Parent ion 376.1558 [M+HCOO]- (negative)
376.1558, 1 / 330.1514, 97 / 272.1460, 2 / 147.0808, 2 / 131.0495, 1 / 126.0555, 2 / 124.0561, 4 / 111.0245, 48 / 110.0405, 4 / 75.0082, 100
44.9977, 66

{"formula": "C19H22FNO3", "smiles": "CC(O)(CCc1ccccc1)CNC(=O)COc1ccc(F)cc1", "instrument": "Orbitrap ID-X", "collision_energy": "stepped or merged NCE 15/20/60"}
